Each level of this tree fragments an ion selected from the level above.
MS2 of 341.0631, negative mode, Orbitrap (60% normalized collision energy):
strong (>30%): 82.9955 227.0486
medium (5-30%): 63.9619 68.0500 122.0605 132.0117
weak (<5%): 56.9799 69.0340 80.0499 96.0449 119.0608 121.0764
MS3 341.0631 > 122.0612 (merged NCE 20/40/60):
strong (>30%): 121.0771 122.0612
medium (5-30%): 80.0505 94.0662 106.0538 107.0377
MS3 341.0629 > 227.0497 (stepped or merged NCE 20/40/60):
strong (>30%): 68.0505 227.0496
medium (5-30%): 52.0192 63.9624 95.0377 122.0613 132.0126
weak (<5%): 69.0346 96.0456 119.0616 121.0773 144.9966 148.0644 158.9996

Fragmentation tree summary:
C14H17N2O4S2- -(C5H6OS)-> C9H11N2O3S-
1. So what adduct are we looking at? [M-H]-
2. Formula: C14H18N2O4S2
3. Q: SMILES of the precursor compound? Cc1noc(C)c1S(=O)(=O)NC1(c2cccs2)CCOCC1
